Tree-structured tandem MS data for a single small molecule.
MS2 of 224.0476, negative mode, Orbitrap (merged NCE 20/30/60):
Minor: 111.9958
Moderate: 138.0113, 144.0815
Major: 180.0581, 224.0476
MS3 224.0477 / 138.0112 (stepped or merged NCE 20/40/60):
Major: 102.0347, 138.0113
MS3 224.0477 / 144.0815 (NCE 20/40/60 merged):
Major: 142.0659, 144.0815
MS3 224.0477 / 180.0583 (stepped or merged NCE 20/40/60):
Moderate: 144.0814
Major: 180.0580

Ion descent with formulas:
C11H11ClNO2-, minus C4H6O2 gives C7H5ClN-
C11H11ClNO2-, minus CHClO2 gives C10H10N-
C11H11ClNO2-, minus CO2 gives C10H11ClN-
Which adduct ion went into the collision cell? [M-H]-. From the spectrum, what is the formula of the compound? C11H12ClNO2. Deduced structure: CC1(C)C(C(=O)O)C1c1ccncc1Cl.
